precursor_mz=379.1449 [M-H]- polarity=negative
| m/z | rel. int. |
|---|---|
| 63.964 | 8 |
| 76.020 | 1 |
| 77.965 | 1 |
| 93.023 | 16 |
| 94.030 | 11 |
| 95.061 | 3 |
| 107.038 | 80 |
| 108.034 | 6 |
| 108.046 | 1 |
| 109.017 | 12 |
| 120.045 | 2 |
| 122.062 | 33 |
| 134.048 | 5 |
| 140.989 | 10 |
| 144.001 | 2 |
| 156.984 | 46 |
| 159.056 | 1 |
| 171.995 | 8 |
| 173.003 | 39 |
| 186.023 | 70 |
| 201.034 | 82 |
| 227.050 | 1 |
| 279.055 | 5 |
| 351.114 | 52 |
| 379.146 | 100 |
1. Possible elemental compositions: C17H24N4O4S (+0.9 ppm), C10H27ClFN6O4P (+4.7 ppm), C20H26ClFN2S (+8.6 ppm), C14H25F5N2O2S (-9.2 ppm); 104 CHNOPSFCl formulas within 10 ppm
2. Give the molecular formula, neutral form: C17H24N4O4S
3. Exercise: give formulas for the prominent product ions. 351.114 C15H19N4O4S-, 201.034 C7H9N2O3S-, 186.023 C7H8NO3S-, 173.003 C5H5N2O3S-, 122.062 C7H8NO-
4. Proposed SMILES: CCOc1ccc(S(=O)(=O)NC2CCCOC2c2cnn(CC)c2)cn1
5. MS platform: Bruker timsTOF Pro 2
6. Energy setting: 40 eV
7. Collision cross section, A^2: 192.2
